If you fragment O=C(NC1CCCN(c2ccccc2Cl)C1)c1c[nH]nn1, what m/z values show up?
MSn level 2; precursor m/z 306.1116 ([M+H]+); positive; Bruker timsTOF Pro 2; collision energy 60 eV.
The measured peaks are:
Mass;rel. int.
138.011;100
111.000;93
130.065;40
140.027;39
152.026;36
118.065;24
144.081;18
96.020;18
117.058;18
164.027;14
166.042;14
77.039;13
